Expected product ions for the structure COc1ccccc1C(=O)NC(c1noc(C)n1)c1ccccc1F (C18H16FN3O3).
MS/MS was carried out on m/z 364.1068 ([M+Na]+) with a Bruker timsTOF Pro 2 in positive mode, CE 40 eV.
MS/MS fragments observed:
110.035 35
111.069 22
115.054 44
115.057 83
135.044 999
136.040 46
138.066 753
147.081 68
155.094 22
159.081 122
182.093 50
218.087 48
221.028 158
CCS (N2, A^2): 185.9
